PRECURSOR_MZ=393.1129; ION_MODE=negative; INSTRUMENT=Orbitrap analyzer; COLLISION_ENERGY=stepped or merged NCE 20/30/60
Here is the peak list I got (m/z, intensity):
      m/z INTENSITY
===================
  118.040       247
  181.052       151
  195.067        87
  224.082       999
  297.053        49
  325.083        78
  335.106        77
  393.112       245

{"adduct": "[M-H]-", "neutral_mass": "394.1212", "formula": "C19H18N6O2S", "rdbe": "14", "smiles": "c1(OCC(=O)Nc2nnc(CC)s2)ccc(C)cc1-n1nc2ccccc2n1"}
